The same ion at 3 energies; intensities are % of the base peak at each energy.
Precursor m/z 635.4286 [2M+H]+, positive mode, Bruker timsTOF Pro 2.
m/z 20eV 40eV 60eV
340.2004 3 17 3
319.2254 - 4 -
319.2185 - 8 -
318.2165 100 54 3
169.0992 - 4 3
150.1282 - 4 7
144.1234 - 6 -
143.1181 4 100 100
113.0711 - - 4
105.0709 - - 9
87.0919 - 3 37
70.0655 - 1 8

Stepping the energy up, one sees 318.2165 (C18H28N3O2+) lose its lead to 143.1181 (C7H15N2O+).
1. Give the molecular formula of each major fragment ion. 318.2165 C18H28N3O2+; 143.1181 C7H15N2O+; 87.0919 C4H11N2+
2. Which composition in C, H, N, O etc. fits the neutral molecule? C18H27N3O2
3. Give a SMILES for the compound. C(CCc1ccccc1C)NC(=O)NC1CCN(C(=O)CC)C1
